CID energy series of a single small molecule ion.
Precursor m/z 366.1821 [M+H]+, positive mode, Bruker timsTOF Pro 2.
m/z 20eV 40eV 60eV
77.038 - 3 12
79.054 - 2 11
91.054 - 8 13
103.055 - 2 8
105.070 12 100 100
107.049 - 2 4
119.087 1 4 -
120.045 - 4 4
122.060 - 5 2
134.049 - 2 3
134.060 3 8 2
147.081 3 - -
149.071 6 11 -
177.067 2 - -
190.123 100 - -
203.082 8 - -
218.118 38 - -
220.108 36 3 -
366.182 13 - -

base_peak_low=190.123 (C12H16NO+); base_peak_high=105.070 (C8H9+)
{"fragments": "220.108 C11H14N3O2+, 190.123 C12H16NO+, 149.071 C8H9N2O+, 105.070 C8H9+, 91.054 C7H7+, 79.054 C6H7+, 77.038 C6H5+", "formula": "C21H23N3O3", "smiles": "c1(-c2noc(C(C)NC(=O)CC(C)c3ccccc3)n2)ccccc1OC"}
